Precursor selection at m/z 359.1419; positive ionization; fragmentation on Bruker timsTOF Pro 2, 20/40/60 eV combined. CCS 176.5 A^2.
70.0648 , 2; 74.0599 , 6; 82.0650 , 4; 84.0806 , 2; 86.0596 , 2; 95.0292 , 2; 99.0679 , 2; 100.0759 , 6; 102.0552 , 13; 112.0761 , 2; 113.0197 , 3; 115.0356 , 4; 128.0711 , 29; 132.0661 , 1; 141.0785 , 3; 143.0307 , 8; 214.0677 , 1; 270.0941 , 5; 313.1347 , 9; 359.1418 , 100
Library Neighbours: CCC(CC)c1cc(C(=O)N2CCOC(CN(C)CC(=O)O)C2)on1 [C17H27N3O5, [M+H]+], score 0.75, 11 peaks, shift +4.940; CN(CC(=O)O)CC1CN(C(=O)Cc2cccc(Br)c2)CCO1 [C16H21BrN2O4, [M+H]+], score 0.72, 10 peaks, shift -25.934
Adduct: [M+H]+
Neutral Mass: 358.1340
Candidate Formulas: C16H20F2N2O5 (+1.7 ppm), C10H22N4O10 (+2.9 ppm), C11H21ClF2N6O3 (+4.1 ppm), C10H23ClN6O6 (-6.0 ppm), C17H27O4PS (-6.0 ppm); 95 CHNOPSFCl formulas within 10 ppm
Formula: C16H20F2N2O5
Diagnostic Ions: 100.0759 = methylene-morpholinium
Smiles: CN(CC(=O)O)CC1CN(C(=O)COc2ccc(F)cc2F)CCO1
Name: 2-[({4-[2-(2,4-difluorophenoxy)acetyl]morpholin-2-yl}methyl)(methyl)amino]acetic acid
